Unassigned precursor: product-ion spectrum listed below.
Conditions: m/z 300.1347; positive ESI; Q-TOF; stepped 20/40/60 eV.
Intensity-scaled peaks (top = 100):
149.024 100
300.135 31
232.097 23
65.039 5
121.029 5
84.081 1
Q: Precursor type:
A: [M+H]+
Q: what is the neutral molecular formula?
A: C16H17N3O3
Q: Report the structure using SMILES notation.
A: O=C(c1cccc2c1OCO2)N1CCCC(n2cccn2)C1
